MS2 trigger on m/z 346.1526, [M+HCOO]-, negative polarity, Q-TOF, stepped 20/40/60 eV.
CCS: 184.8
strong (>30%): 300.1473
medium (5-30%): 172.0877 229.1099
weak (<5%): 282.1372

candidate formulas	C15H19N5O2 (+1.7 ppm), C15H27NOS2 (+3.3 ppm), C12H25F2NO3S (+6.9 ppm), C9H24ClN5O4 (+9.0 ppm), C12H23N5O2S (-9.5 ppm); 23 CHNOPSFCl formulas within 10 ppm
formula	C15H19N5O2
fragments	300.1473 C15H18N5O2-; 229.1099 C12H13N4O-; 172.0877 C10H10N3-
neutral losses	CH2O2 (formic acid from the adduct) to 300.1473
rdbe	9
smiles	C(CC(N)=O)N(C)C(=O)c1cccc(Nc2cnn(C)c2)c1
